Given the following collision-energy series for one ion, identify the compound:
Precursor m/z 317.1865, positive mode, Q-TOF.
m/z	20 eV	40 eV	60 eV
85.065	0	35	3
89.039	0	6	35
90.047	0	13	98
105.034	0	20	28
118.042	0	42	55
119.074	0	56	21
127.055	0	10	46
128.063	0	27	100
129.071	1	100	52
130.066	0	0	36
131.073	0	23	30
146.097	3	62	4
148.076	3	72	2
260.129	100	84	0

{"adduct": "[M+H]+", "fragments": "260.129 C15H18NO3+; 148.076 C9H10NO+; 146.097 C10H12N+; 131.073 C9H9N+; 130.066 C9H8N+; 119.074 C8H9N+; 118.042 C8H6O+; 105.034 C7H5O+", "formula": "C18H24N2O3", "name": "N-{[4-(cyclopropylcarbamoyl)phenyl]methyl}-N-methyloxane-4-carboxamide", "smiles": "CN(Cc1ccc(C(=O)NC2CC2)cc1)C(=O)C1CCOCC1"}
